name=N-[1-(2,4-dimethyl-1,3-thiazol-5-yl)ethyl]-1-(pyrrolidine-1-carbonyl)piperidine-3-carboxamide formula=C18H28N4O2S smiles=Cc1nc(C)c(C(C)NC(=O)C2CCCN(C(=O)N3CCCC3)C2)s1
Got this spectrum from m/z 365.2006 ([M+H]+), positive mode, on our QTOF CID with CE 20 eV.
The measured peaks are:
m/z	140.0535	142.0499	209.1293	226.1556	252.1713	365.2006
Abund	100	6	73	74	3	35
Ion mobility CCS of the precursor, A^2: 195.6
